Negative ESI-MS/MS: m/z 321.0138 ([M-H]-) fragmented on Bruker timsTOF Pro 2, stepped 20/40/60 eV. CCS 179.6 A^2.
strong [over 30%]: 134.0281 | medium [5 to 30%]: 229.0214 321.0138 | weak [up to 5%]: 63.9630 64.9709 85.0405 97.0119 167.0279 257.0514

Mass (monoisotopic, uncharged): 322.0213. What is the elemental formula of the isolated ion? C11H14ClN2O3S2-. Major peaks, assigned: 229.0214 C9H10ClN2OS-, 134.0281 C4H8NO2S-, 97.0119 C5H5S-. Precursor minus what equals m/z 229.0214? C2H4O2S. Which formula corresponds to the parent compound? C11H15ClN2O3S2. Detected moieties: sulfone; urea; thiophene; aryl chloride. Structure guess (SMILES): O=C(NCCc1ccc(Cl)s1)N1CCS(=O)(=O)CC1. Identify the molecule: N-[2-(5-chlorothiophen-2-yl)ethyl]-1,1-dioxo-1lambda6-thiomorpholine-4-carboxamide.
